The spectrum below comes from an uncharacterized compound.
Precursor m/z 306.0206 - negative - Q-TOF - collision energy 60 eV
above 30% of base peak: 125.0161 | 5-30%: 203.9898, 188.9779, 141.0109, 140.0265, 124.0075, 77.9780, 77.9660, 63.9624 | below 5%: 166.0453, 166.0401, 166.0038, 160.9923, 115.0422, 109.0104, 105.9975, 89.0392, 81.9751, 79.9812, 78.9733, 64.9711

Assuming [M-H]-, what neutral mass results? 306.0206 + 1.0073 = 307.0279 Da.
formula_candidates=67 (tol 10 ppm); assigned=C11H14ClNO5S; error=-0.8 ppm; rdbe=5
Explained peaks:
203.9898 C7H7ClNO2S-, loss of C4H6O3
188.9779 C7H6ClO2S-, loss of C4H7NO3
125.0161 C7H6Cl-, loss of C4H7NO5S
124.0075 C2H6NO3S-, loss of C9H7ClO2
79.9812 H2NO2S-, loss of C11H11ClO3
77.9660 NO2S-, loss of C11H13ClO3
64.9711 HO2S-, loss of C11H12ClNO3
63.9624 O2S-, loss of C11H13ClNO3
These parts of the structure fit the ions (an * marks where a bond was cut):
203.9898 *NS(=O)(=O)c1ccc(Cl)c(C)c1
188.9779 *S(=O)(=O)c1ccc(Cl)c(C)c1
125.0161 *c1ccc(Cl)c(C)c1
79.9812 *NS(*)(=O)=O
Final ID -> COCC(NS(=O)(=O)c1ccc(Cl)c(C)c1)C(=O)O | C11H14ClNO5S
